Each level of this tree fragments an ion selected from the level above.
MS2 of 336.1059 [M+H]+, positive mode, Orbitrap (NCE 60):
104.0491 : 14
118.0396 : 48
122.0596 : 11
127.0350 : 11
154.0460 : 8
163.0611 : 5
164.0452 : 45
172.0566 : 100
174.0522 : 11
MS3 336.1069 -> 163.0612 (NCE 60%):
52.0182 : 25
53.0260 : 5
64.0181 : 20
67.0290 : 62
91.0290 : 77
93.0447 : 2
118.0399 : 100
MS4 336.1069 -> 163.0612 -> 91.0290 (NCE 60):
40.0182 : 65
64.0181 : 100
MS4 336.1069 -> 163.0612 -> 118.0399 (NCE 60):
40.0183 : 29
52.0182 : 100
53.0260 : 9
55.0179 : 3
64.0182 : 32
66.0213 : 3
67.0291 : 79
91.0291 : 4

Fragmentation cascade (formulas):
C15H13F3N5O+ -(C8H6F3N)-> C7H7N4O+ -(CH3NO)-> C6H4N3+
1. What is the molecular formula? C15H12F3N5O
2. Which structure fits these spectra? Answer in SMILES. CC(NC(=O)c1ccnc2ccnn12)c1ccc(C(F)(F)F)nc1
